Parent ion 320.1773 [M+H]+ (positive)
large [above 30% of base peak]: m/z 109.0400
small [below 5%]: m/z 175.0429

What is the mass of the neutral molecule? 319.1696
Which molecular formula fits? C17H22FN3O2
Assign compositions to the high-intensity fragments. 109.0400 C5H5N2O+
Give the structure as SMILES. CCOc1ccc(F)cc1NC(=O)c1cc(C)n(C(C)(C)C)n1
What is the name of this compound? 1-tert-butyl-N-(2-ethoxy-5-fluorophenyl)-5-methyl-1H-pyrazole-3-carboxamide
Instrument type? Bruker timsTOF Pro 2
Which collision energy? 60 eV
CCS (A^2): 262.9
